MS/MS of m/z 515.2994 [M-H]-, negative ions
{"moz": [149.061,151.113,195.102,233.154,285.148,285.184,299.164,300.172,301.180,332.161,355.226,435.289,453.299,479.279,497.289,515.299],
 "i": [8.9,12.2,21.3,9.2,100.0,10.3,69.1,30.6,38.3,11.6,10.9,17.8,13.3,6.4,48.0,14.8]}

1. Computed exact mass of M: 516.3087
2. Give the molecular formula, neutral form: C30H44O7
3. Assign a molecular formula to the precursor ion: C30H43O7-
4. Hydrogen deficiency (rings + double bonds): 9
5. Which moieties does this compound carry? carboxylic acid; ketone; alcohol; steroid-type tetracycle
6. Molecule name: Ganoderic acid A
7. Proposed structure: CC(CC(=O)CC(C)C1CC(O)C2(C)C3=C(C(=O)CC12C)C1(C)CCC(=O)C(C)(C)C1CC3O)C(=O)O
8. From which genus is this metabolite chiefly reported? Ganoderma
9. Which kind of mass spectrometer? Orbitrap ID-X
10. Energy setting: NCE 45
